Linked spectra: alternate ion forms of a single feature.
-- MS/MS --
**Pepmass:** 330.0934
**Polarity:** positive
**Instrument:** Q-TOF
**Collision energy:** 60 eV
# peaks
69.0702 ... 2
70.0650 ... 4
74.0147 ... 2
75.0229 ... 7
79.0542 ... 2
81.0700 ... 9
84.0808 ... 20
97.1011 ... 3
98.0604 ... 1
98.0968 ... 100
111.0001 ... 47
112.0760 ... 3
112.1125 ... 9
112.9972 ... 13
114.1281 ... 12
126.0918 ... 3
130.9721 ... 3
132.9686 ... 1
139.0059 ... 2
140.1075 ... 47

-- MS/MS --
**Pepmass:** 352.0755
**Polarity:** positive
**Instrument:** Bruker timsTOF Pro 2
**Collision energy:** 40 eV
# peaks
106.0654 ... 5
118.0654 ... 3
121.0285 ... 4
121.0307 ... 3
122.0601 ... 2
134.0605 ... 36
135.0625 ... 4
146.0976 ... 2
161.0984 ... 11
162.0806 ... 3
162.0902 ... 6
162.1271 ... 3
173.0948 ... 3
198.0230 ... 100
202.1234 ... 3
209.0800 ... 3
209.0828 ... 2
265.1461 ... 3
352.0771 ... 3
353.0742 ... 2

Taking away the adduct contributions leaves 329.0861 from 330.0934 as [M+H]+; 329.0863 from 352.0755 as [M+Na]+.
formula: C15H20ClNO3S
fragments: from the [M+Na]+ precursor, 198.0230 C8H8NO3S+; 106.0654 C7H8N+
smiles: CC1CC(C)CN(C(=O)CS(=O)(=O)c2cccc(Cl)c2)C1
